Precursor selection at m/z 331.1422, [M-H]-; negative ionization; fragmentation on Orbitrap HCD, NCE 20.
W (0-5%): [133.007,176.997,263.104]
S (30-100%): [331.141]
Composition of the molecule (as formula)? C17H16N8. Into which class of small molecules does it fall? Organoheterocyclic compounds > Benzimidazoles. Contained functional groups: aniline nitrogen; benzene ring; imidazole; pyrazole; pyrimidine. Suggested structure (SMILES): c1cc(Nc2cc(C3CC3)[nH]n2)nc(Nc2ccc3nc[nH]c3c2)n1.
